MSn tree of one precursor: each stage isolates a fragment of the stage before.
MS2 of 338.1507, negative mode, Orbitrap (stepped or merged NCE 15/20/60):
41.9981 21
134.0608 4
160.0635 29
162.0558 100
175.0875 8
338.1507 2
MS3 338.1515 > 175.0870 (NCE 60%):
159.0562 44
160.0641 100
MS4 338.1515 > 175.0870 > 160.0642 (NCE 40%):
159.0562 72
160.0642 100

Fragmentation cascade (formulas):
C19H20N3O3- -(C9H9NO2)-> C10H11N2O- -(CH3)-> C9H8N2O-
adduct	[M-H]-
formula	C19H21N3O3
smiles	CN1C(=O)CCc2cc(NC(=O)NCC(O)c3ccccc3)ccc21
